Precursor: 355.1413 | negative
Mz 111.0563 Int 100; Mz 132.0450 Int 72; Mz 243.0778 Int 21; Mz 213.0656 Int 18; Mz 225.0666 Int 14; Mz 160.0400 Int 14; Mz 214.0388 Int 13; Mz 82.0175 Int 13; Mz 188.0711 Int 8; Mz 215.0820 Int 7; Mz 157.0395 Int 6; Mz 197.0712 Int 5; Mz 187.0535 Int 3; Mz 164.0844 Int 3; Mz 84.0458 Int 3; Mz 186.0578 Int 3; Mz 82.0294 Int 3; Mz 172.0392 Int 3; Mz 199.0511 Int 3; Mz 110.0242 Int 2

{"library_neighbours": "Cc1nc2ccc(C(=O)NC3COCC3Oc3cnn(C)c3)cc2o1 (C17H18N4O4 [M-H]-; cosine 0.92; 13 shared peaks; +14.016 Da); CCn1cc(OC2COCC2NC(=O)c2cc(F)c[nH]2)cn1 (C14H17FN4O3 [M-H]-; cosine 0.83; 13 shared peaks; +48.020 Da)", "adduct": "[M-H]-", "candidate_formulas": "C18H20N4O4 (+0.3 ppm), C11H20N10O2S (-1.6 ppm), C15H21FN4O5 (-2.9 ppm), C16H25FN4S2 (-5.3 ppm), C13H26F2N4OS2 (-8.5 ppm); 71 CHNOPSFCl formulas within 10 ppm", "formula": "C18H20N4O4", "smiles": "CCn1cc(OC2COCC2NC(=O)c2ccc3nc(C)oc3c2)cn1", "instrument": "Bruker timsTOF Pro 2", "collision_energy": "40 eV", "ccs": "185.6"}
